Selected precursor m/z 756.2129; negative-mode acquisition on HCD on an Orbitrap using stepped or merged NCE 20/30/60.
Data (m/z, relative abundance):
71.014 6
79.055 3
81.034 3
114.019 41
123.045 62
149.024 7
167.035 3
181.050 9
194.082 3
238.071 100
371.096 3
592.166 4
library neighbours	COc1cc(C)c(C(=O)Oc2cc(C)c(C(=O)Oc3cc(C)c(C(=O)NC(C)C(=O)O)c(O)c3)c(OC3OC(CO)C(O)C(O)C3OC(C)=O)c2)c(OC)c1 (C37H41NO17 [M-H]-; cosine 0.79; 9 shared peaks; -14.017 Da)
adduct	[M-H]-
formula	C36H39NO17
fragments	238.071 C11H12NO5-, 181.050 C9H9O4-, 149.024 C8H5O3-, 123.045 C7H7O2-, 114.019 C4H4NO3-
groups	carboxylic acid; ester; amide; phenol; alcohol; methoxy; glycoside
smiles	C(=O)(NC(C)C(=O)O)c1c(C)cc(OC(=O)c2c(C)cc(OC(=O)c3c(C)cc(OC)cc3O)cc2OC2OC(CO)C(O)C(O)C2OC(C)=O)cc1O
name	Amidepsine I
